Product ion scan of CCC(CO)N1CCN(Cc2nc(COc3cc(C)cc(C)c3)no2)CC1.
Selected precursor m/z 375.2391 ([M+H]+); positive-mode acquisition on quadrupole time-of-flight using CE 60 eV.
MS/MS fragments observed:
MAJOR (>30%): 98.0844	128.1077
MODERATE (5-30%): 70.0656	77.0392	79.0549	82.0655	83.0608	91.0546	97.0766	99.0919	105.0705	171.1503
